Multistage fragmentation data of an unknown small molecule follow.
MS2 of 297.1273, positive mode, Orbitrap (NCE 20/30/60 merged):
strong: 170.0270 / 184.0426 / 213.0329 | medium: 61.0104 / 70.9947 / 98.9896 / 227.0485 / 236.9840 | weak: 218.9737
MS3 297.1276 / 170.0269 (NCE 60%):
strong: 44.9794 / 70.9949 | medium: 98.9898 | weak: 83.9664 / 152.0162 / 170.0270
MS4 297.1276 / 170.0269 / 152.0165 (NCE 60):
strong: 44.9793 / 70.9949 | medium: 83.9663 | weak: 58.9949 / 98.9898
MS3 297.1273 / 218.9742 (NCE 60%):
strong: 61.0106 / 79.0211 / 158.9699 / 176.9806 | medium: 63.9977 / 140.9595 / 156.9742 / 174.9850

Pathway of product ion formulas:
C14H21N2O3S+, minus C7H13NO gives C7H8NO2S+, minus H2O gives C7H6NOS+
Adduct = [M+H]+
Formula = C14H20N2O3S
Smiles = COC(=O)c1nc(CCNC(=O)C(C)C2CC2)sc1C
